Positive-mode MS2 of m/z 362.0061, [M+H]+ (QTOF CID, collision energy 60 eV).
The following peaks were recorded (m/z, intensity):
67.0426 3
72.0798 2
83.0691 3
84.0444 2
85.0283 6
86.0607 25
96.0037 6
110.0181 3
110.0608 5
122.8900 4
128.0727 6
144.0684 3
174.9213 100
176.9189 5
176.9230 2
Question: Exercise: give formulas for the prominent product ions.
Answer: 174.9213 C5H4BrS+, 128.0727 C6H10NO2+, 86.0607 C4H8NO+
Question: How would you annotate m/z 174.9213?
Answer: C5H4BrS+
Question: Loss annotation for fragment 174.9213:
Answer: C8H13NO4
Question: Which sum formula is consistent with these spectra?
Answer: C13H16BrNO4S
Question: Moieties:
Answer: carboxylic acid; amide; morpholine; thiophene; aryl bromide
Question: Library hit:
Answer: 2-{4-[3-(4-bromothiophen-2-yl)propanoyl]morpholin-2-yl}acetic acid
Question: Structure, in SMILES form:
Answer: O=C(O)CC1CN(C(=O)CCc2cc(Br)cs2)CCO1
